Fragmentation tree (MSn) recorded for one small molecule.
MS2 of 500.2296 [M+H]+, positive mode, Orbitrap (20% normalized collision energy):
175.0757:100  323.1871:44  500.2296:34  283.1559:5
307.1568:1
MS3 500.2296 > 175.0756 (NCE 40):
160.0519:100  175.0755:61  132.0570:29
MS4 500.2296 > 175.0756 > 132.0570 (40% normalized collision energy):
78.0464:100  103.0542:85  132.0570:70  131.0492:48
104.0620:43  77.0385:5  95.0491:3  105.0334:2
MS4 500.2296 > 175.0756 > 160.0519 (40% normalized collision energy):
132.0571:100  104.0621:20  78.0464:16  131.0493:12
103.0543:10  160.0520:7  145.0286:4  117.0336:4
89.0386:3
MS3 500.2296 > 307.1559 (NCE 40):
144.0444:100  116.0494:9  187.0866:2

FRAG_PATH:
C28H30N5O4+ -(C17H19N5O2)-> C11H11O2+ -(C2H3O)-> C9H8O+
C28H30N5O4+ -(C17H19N5O2)-> C11H11O2+ -(CH3)-> C10H8O2+
C28H30N5O4+ -(C10H11NO3)-> C18H19N4O+
What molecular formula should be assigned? C28H29N5O4
Which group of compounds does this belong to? Organoheterocyclic compounds > Diazinanes > Piperazines
Predicted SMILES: c1ccc(N2C(=O)NC3CC2(C)Oc2c(OC)cccc23)cc1C(=O)N1CCN(c2ccccn2)CC1
